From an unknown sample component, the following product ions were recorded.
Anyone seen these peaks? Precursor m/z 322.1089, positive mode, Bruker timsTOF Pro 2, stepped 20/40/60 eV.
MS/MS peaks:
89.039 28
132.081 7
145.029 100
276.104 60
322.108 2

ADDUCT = [M+H]+
NEUTRAL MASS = 321.1001
FORMULA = C19H15NO4
GROUPS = carboxylic acid; amide; benzene ring; furan
SMILES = O=C(O)C1c2ccccc2CCN1C(=O)c1cc2ccccc2o1
NAME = 2-(1-benzofuran-2-carbonyl)-1,2,3,4-tetrahydroisoquinoline-1-carboxylic acid
